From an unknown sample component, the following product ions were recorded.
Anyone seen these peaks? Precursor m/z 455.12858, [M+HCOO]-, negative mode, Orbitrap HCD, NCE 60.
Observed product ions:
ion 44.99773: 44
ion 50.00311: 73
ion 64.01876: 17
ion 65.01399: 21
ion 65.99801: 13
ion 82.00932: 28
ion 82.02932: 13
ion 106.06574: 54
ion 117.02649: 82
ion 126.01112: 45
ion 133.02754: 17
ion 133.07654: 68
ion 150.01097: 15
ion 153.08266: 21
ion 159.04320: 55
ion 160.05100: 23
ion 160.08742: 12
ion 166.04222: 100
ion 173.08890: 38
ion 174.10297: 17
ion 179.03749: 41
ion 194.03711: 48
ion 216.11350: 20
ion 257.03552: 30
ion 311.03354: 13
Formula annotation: C19H21ClF2N4O2
functional_groups: amide, lactam, benzene ring, pyrazole, aryl chloride
Structure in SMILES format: CC(C)Cn1ncc(C(=O)NC2CCN(c3ccc(Cl)cc3)C2=O)c1C(F)F
Record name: N-[1-(4-chlorophenyl)-2-oxopyrrolidin-3-yl]-5-(difluoromethyl)-1-(2-methylpropyl)-1H-pyrazole-4-carboxamide
